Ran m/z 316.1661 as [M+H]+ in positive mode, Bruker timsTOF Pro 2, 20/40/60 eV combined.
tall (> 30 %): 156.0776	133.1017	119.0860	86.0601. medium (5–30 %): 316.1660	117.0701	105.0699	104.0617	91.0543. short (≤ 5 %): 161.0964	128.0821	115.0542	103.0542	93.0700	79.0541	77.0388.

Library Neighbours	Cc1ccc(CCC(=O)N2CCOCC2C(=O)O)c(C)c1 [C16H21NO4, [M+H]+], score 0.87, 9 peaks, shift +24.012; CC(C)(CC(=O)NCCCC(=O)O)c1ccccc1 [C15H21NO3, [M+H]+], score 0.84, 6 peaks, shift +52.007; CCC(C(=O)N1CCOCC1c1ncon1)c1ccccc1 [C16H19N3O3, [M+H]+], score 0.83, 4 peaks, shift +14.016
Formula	C17H21N3O3
Precursor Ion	C17H22N3O3+
Fragments	156.0776 C6H10N3O2+, 133.1017 C10H13+, 119.0860 C9H11+, 91.0543 C7H7+, 86.0601 C4H8NO+
Diagnostic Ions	91.0543 = benzyl/tropylium; 77.0388 = phenyl
Rdbe	9
Smiles	CCc1ccc(CCC(=O)N2CCOCC2c2ncon2)cc1
